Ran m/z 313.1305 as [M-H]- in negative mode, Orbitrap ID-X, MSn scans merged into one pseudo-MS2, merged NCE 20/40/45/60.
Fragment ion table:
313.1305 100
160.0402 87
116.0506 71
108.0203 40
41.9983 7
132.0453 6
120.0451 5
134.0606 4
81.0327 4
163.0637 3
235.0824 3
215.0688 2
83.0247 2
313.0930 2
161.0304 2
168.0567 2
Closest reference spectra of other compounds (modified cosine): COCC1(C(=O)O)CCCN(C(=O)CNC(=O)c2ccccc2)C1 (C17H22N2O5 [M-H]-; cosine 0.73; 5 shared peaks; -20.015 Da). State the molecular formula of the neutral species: C16H18N4O3. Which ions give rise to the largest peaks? 160.0402 C9H6NO2-, 132.0453 C8H6NO-, 116.0506 C8H6N-, 108.0203 C4H2N3O-, 41.9983 CNO-. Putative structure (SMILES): O=C(CNC(=O)c1ccccc1)Nc1cnn(C2CCOC2)c1.
